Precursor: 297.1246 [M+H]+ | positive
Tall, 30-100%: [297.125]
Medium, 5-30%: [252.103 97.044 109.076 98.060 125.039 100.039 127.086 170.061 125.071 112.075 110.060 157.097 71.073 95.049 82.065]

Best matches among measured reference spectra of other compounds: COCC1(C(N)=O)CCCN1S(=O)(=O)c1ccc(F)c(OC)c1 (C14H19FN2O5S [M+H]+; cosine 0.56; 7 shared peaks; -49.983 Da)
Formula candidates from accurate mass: C14H17FN2O4 (+0.3 ppm), C14H23ClF2S (-1.3 ppm), C15H21O4P (-1.4 ppm), C15H13FN6 (-4.2 ppm); 17 CHNOPSFCl formulas within 5 ppm
State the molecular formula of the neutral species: C14H17FN2O4
Formula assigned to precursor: C14H18FN2O4+
IHD? 7
Common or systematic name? 1-[2-(2-fluorophenoxy)acetyl]-4-hydroxypiperidine-4-carboxamide
Report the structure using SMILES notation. NC(=O)C1(O)CCN(C(=O)COc2ccccc2F)CC1
Which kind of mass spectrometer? Orbitrap ID-X
CE: merged NCE 15/20/60
